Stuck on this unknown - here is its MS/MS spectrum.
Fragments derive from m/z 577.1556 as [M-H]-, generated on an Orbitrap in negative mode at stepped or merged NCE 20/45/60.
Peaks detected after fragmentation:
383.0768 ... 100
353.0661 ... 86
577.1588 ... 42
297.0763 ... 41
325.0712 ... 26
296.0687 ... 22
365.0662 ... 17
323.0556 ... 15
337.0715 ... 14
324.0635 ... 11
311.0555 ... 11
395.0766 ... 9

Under [M-H]-, neutral M equals 577.1556 + 1.0073 = 578.1629 Da.
With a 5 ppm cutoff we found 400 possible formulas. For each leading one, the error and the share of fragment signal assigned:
C32H23F5N2O3 0.0 ppm, 100%
C25H26N10O3S2 -0.3 ppm, 100%
C30H20F2N8O3 +0.4 ppm, 100%
C27H30O14 -1.2 ppm, 100%
Parsimony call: C27H30O14 (-1.2 ppm, RDBE 13) beats C32H23F5N2O3, which covers the fragments equally but needs more heteroatom kinds.
Main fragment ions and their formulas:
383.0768 C20H15O8-, loss of C7H14O6
365.0662 C20H13O7-, loss of C7H16O7
353.0661 C19H13O7-, loss of C8H16O7
325.0712 C18H13O6-, loss of C9H16O8
323.0556 C18H11O6-, loss of C9H18O8
297.0763 C17H13O5-, loss of C10H16O9
296.0687 C17H12O5-, loss of C10H17O9
Pretty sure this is Isoviolanthin, C27H30O14, SMILES OC1C(O)C(C)OC(c2c(O)c(C3OC(CO)C(O)C(O)C3O)c3oc(-c4ccc(O)cc4)cc(=O)c3c2O)C1O.
Biosynthesis-based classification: Shikimates and Phenylpropanoids; Flavonoids
